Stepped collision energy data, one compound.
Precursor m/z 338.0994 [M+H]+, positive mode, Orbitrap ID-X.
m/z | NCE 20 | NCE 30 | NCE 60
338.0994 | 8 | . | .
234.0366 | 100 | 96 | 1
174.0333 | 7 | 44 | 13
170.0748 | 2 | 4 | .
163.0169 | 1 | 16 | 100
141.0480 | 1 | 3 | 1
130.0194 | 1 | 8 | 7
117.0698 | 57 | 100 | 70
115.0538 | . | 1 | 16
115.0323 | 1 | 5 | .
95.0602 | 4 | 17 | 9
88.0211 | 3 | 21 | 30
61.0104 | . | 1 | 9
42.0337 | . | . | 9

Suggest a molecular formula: C15H19N3O2S2. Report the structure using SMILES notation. Cn1cnc(S(=O)(=O)N2CCSC(c3ccccc3)CC2)c1.
